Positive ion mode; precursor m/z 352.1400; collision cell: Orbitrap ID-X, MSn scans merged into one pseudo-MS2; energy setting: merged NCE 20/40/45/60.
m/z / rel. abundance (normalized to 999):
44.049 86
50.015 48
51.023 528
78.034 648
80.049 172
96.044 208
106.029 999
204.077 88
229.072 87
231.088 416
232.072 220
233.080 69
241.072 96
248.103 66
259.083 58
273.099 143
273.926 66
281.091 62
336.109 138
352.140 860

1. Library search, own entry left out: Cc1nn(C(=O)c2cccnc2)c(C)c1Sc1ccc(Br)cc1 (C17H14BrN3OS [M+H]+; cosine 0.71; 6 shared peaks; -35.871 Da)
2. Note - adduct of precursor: [M+H]+
3. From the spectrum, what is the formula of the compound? C18H17N5O3
4. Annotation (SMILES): COc1ccc2c3n(c(=NC(=O)c4cccnc4)nc2c1OC)CCN3
5. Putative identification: PIK-90
